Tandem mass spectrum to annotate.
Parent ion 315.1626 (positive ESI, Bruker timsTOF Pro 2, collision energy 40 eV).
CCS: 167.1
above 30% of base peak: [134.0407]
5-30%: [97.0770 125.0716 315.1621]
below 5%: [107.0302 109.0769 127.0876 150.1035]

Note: [M+H]+ assumed; M = 315.1626 - 1.0073 = 314.1553 Da.
formula_candidates=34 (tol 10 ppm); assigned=C17H19FN4O; error=+3.3 ppm; rdbe=10
Breaking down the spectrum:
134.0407 C8H5FN+, loss of C9H15N3O
127.0876 C6H11N2O+, loss of C11H9FN2
125.0716 C6H9N2O+, loss of C11H11FN2
107.0302 C7H4F+, loss of C10H16N4O
97.0770 C5H9N2+, loss of C12H11FN2O
Which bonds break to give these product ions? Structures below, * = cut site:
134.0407 *Cc1ccc(F)c(C#N)c1
127.0876 *OC(*)c1cn(C)nc1C
125.0716 *OC(*)c1cn(C)nc1C
107.0302 *Cc1ccc(F)c(*)c1
With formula C17H19FN4O, the structure that explains the spectrum is Cc1nn(C)cc1C1OCCC1NCc1ccc(F)c(C#N)c1.
Stereochemistry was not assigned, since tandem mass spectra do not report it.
